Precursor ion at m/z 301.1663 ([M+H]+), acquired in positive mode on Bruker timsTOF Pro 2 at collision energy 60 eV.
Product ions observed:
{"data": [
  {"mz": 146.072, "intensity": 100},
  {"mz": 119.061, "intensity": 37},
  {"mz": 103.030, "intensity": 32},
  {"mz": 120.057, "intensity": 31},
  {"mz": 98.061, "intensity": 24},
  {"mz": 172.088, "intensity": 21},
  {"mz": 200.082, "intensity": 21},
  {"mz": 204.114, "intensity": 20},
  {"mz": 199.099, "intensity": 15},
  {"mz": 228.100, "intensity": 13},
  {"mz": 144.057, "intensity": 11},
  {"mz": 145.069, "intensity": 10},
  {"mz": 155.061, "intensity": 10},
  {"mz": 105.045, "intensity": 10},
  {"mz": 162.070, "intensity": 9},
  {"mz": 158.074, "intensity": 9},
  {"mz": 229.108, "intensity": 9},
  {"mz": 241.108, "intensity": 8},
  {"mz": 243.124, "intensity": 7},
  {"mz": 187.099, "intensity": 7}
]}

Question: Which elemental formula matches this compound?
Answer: C16H20N4O2
Question: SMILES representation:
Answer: CCc1cc(=O)[nH]c(-c2ccc(N3CCOCC3C)nc2)n1
Question: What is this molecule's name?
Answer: 6-ethyl-2-[6-(3-methylmorpholin-4-yl)pyridin-3-yl]-3,4-dihydropyrimidin-4-one
